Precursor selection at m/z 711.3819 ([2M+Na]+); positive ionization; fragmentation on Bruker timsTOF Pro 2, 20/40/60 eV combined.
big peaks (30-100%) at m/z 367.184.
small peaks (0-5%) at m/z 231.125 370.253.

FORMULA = C17H24N6O2
SMILES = COC1CC(c2nc(C3CC3)n[nH]2)N(C(=O)Cn2nc(C)cc2C)C1
